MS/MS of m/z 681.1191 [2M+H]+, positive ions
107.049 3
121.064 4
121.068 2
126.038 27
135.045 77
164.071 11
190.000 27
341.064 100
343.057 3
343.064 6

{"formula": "C14H16N2O4S2", "fragments": "190.000 C6H8NO2S2+; 164.071 C9H10NO2+; 135.045 C8H7O2+", "diagnostic_ions": "135.045 = methylenedioxybenzyl or methoxybenzoyl", "smiles": "CNS(=O)(=O)c1ccc(CNC(=O)c2cccc(OC)c2)s1", "instrument": "Bruker timsTOF Pro 2", "collision_energy": "20/40/60 eV combined", "ccs": "232.5"}
